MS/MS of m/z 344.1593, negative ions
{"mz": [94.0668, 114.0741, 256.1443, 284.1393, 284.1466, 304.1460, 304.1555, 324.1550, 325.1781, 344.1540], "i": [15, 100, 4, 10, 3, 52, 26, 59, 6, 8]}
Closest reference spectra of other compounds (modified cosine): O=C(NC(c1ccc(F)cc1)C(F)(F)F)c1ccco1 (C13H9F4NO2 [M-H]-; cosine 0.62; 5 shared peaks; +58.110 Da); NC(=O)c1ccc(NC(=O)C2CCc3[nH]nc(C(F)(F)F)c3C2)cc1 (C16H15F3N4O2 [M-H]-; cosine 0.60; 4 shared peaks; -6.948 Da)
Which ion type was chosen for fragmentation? [M-H]-
Formula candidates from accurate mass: C16H22F3N3O2 (+0.5 ppm), C13H29ClFN3O2S (+3.7 ppm), C13H23N5O6 (+5.0 ppm); 45 CHNOPSFCl formulas within 10 ppm
What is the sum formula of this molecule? C16H22F3N3O2
Which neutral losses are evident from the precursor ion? FH (hydrogen fluoride) to 324.1550
Best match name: N-(2-ethyl-4,4,4-trifluorobutyl)-5-(morpholin-4-yl)pyridine-3-carboxamide
Structure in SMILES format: CCC(CNC(=O)c1cncc(N2CCOCC2)c1)CC(F)(F)F
Instrument: Bruker timsTOF Pro 2
CE: 20 eV
Collision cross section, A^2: 185.7
